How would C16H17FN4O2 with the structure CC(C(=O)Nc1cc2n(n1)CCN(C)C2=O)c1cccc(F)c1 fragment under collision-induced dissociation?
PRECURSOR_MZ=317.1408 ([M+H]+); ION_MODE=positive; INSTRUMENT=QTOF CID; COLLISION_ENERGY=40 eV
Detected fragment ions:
MZ	I	ion
77.0389	4.0	C6H5+
93.0450	2.4	C5H5N2+
96.0565	5.1
103.0547	34.4	C8H7+
110.0358	2.8
110.0720	37.8
122.0721	6.2
123.0610	100.0	C8H8F+
167.0934	68.5
177.0778	18.6
201.0834	2.8
317.1413	2.4	C16H18FN4O2+
CCS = 178.1
